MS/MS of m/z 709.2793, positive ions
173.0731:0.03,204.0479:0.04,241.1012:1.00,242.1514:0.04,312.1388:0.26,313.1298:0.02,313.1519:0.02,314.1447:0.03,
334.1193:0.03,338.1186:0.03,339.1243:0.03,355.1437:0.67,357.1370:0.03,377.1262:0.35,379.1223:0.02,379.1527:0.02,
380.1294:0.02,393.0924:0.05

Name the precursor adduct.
[2M+H]+
What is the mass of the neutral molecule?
354.1362
Provide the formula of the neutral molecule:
C15H22N4O4S
Structure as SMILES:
CC(NC(N)=O)C(=O)N1CCc2c(cccc2S(=O)(=O)N(C)C)C1
Instrument:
Bruker timsTOF Pro 2
Which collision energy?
stepped 20/40/60 eV
CCS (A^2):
244.0
